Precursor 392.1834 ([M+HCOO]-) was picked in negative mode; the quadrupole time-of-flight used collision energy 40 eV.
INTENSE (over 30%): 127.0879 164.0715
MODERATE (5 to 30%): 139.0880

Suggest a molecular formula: C18H25N3O4
Degrees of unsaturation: 8
Connectivity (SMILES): COc1cc(C(=O)NCCC(=O)N2CCN(C(C)=O)CC2)ccc1C
